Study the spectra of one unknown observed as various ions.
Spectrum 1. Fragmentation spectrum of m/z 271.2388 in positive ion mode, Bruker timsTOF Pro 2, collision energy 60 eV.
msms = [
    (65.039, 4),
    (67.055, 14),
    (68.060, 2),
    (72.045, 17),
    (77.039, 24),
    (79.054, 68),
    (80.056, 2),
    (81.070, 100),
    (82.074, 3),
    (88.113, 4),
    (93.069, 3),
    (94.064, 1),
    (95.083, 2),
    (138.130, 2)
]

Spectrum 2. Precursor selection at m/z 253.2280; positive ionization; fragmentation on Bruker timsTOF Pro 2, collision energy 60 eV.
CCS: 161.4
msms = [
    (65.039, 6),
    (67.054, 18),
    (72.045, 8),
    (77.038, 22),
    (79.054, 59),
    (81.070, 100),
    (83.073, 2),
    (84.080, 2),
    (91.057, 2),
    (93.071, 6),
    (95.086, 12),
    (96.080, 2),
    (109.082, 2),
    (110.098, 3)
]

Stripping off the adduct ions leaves 270.2315 from 271.2388 as [M+H]+; 270.2313 from 253.2280 as [M+H-H2O]+.
formula: C15H30N2O2
fragments: from the [M+H-H2O]+ precursor, 95.086 C7H11+, 81.070 C6H9+, 79.054 C6H7+, 72.045 C3H6NO+, 67.054 C5H7+
smiles: CCN(C(=O)NCCCC1CCCCC1O)C(C)C
name: 3-ethyl-1-[3-(2-hydroxycyclohexyl)propyl]-3-(propan-2-yl)urea
